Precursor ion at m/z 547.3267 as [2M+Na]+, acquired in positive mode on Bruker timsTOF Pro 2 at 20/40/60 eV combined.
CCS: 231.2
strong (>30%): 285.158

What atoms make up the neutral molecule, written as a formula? C15H22N2O2.
